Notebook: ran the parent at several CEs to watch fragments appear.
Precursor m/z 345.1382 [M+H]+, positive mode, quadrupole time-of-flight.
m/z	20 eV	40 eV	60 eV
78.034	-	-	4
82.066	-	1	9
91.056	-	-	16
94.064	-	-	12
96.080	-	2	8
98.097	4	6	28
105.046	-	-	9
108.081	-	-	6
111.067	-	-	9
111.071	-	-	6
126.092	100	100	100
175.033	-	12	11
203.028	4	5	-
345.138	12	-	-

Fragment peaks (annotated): 175.033 C9H7N2S+, 126.092 C7H12NO+, 98.097 C6H12N+, 94.064 C6H8N+, 91.056 C7H7+
Identify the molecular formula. C17H20N4O2S
Proposed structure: C1CN(C2CC2NC(=O)Cc2csc(-c3ccccn3)n2)CCO1
Name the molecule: rac-N-[(1R,2S)-2-(morpholin-4-yl)cyclopropyl]-2-[2-(pyridin-2-yl)-1,3-thiazol-4-yl]acetamide
